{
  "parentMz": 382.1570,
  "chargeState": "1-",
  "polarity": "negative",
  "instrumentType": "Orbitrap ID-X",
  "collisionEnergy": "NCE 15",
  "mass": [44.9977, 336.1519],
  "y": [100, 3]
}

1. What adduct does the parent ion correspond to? [M+HCOO]-
2. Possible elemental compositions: C12H21F6N3O (-0.3 ppm), C20H20FN3O (-0.7 ppm), C23H19N3 (+2.7 ppm), C17H21F2N3O2 (-4.1 ppm), C9H23ClF3N7O (-5.0 ppm); 20 CHNOPSFCl formulas within 5 ppm
3. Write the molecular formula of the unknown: C17H21F2N3O2
4. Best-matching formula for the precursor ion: C18H22F2N3O4-
5. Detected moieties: urea, benzene ring, aryl fluoride
6. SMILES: CC(NC(=O)NCc1nc(C(C)(C)C)co1)c1cccc(F)c1F
